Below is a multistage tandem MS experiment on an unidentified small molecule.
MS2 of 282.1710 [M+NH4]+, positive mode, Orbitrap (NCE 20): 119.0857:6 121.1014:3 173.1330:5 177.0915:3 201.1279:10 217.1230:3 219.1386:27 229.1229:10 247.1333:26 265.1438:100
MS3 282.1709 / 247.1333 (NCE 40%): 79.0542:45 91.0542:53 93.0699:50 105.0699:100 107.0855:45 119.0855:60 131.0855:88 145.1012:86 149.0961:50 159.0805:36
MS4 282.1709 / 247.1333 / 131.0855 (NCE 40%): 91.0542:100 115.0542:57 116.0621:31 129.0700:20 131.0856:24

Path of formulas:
C15H24NO4+, minus H5NO gives C15H19O3+, minus C5H8O3 gives C10H11+
Formula: C15H20O4
Np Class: Terpenoids > Sesquiterpenoids
Smiles: C=C1C(=O)OCC1CC=C(C)CC1CC(C)C(=O)O1
Name: (4R)-3-methylidene-4-[(E)-3-methyl-4-(4-methyl-5-oxooxolan-2-yl)but-2-enyl]oxolan-2-one
